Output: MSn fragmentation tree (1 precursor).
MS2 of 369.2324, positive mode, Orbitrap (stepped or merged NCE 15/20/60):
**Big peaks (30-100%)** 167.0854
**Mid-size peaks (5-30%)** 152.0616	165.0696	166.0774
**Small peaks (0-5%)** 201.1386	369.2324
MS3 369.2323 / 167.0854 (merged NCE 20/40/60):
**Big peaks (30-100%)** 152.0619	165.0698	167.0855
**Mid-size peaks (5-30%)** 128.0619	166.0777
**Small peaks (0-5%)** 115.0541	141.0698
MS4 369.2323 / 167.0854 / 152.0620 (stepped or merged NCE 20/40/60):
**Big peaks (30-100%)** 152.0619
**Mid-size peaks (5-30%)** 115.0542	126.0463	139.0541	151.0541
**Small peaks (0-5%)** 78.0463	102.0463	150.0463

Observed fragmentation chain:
C26H29N2+, minus C13H18N2 gives C13H11+, minus CH3 gives C12H8+
Question: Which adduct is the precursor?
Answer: [M+H]+
Question: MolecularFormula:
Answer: C26H28N2
Question: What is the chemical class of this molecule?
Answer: Benzenoids > Benzene and substituted derivatives > Diphenylmethanes
Question: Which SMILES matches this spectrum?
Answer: C(=Cc1ccccc1)CN1CCN(C(c2ccccc2)c2ccccc2)CC1
Question: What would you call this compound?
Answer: cinnarizine
